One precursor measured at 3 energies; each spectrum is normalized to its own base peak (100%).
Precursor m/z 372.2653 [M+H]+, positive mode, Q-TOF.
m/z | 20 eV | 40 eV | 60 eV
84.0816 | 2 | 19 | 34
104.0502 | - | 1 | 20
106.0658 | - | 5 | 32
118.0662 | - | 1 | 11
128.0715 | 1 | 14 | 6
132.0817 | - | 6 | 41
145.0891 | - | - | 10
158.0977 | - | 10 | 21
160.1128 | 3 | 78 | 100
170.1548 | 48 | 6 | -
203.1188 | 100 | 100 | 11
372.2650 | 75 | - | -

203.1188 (C12H15N2O+) rules the low-energy spectrum, and 160.1128 (C11H14N+) rules the high-energy one.
FORMULA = C22H33N3O2
SMILES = O=C(NC1CCN(c2ccccc2)CC1)N1CCC(OC2CCCC2)CC1
